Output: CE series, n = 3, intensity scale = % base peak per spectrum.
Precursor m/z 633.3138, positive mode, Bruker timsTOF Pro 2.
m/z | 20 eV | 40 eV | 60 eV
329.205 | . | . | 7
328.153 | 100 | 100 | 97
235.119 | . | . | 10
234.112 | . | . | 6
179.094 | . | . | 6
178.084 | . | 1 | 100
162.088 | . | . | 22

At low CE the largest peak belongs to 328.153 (C17H23NNaO4+); by high CE, 178.084 (C8H13NNaO2+) is largest.
- What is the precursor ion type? [2M+Na]+
- Annotated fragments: 328.153 C17H23NNaO4+, 178.084 C8H13NNaO2+, 162.088 C8H13NNaO+
- Give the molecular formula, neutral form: C17H23NO4
- Any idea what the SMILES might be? CCOC(=O)C1CCCN(C(=O)C(C)Oc2ccccc2)C1
